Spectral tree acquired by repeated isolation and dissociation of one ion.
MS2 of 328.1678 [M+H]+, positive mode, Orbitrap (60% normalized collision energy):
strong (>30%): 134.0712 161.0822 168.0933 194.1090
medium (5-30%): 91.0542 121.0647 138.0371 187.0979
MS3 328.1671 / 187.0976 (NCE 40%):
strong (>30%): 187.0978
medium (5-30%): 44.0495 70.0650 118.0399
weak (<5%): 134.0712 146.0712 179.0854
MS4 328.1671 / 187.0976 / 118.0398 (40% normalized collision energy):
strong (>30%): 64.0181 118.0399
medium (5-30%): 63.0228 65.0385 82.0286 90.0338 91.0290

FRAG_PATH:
C16H19FN7+, minus C6H8FN3 gives C10H11N4+, minus C4H7N gives C6H4N3+
{"formula": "C16H18FN7", "smiles": "CCc1ncnc(N2CCN(c3ncnc4cc[nH]c34)CC2)c1F"}
